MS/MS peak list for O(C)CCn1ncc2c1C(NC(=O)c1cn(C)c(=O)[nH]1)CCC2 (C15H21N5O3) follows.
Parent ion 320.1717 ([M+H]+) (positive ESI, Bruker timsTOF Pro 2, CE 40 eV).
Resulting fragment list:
n;m/z;Abundance [%];ion
1;94.066;8;
2;107.061;10;C6H7N2+
3;120.081;12;C8H10N+
4;121.077;26;C7H9N2+
5;125.035;10;C5H5N2O2+
6;147.092;55;C9H11N2+
7;149.108;65;C9H13N2+
8;179.119;100;C10H15N2O+
Collision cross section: 181.8
